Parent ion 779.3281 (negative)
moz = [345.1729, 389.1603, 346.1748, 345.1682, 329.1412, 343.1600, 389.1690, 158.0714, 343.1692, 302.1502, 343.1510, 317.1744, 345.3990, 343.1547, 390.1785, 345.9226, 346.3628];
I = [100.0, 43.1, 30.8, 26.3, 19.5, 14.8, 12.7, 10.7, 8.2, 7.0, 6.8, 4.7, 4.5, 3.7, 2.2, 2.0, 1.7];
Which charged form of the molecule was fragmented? [2M-H]-
What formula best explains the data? C22H22N4O3
Note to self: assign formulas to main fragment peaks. 389.1603 C22H21N4O3-, 345.1729 C21H21N4O-, 329.1412 C20H17N4O-, 158.0714 C9H8N3-
Resolved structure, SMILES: Cc1cc(-n2cncn2)ccc1C(=O)N1CCC(C(=O)O)(c2ccccc2)CC1
Which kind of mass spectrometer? Bruker timsTOF Pro 2
Collision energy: stepped 20/40/60 eV
